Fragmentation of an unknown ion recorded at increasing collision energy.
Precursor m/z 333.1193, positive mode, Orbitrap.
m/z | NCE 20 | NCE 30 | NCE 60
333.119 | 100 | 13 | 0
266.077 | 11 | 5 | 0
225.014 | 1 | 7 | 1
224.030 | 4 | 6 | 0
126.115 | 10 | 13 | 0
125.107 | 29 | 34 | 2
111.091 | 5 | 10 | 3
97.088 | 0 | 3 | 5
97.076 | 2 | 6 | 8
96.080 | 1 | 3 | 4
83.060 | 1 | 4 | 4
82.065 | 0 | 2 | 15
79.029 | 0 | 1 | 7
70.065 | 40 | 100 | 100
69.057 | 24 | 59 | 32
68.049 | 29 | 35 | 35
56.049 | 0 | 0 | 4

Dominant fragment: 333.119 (C13H19F2N4O2S+) at low energy, 70.065 (C4H8N+) at high energy.
ADDUCT: [M+H]+
FORMULA: C13H18F2N4O2S
SMILES: C1C(n2ccc(S(=O)(=O)N(C3CC3)C3CCNC3)n2)C1(F)F
